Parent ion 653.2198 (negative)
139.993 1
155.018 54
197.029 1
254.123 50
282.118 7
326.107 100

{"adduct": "[2M-H]-", "formula": "C15H21NO5S", "groups": "carboxylic acid; amide; sulfone; benzene ring", "smiles": "CC(C)(C)CN(CC(=O)O)C(=O)c1ccc(S(C)(=O)=O)cc1", "instrument": "Bruker timsTOF Pro 2", "collision_energy": "40 eV", "ccs": "247.7"}
